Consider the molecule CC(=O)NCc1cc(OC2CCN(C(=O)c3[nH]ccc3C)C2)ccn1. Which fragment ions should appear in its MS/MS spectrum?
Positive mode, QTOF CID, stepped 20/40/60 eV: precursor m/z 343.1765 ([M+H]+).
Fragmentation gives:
dominant, above 30% of base peak: 108.045; 167.082; 177.103; 236.140; 125.071; 343.177 | intermediate, 5-30%: 149.072; 96.045; 80.050 | minor, below 5%: 70.065; 78.034
Collision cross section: 185.8
